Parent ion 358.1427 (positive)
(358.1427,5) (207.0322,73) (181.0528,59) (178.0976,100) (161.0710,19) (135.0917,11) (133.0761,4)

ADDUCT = [M+H]+
NEUTRAL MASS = 357.1356
FORMULA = C18H20ClN5O
GROUPS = amide, pyridine, piperidine, imidazole, pyrazole, aryl chloride
SMILES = CCc1nc2ccc(Cl)cn2c1C(=O)N1CCCC(c2ccn[nH]2)C1
INSTRUMENT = Orbitrap ID-X
COLLISION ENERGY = NCE 30
